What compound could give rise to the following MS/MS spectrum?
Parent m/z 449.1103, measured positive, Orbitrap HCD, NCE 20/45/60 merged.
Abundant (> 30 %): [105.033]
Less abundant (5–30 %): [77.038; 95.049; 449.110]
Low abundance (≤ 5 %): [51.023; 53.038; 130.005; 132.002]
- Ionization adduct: [M+H]+
- Based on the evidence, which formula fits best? C23H20N4O2S2
- Deduced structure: O=C(N=c1sc(C)c(-c2ccc(OC)cc2)n1-c1cnc(SC)nc1)c1ccccc1
